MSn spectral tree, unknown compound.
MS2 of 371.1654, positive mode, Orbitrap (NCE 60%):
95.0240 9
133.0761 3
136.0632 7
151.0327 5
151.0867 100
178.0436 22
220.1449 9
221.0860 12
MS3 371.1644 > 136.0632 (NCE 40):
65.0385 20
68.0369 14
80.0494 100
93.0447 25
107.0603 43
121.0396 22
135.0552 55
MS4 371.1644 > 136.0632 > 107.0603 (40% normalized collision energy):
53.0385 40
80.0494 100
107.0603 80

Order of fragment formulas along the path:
C18H23N6OS+ -(C11H15N4S)-> C7H8N2O+ -(CHO)-> C6H7N2+
Adduct: [M+H]+
Formula: C18H22N6OS
Smiles: CC(C)(C)c1[nH]ncc1C(=O)N1CCN(c2ncnc3sccc23)CC1
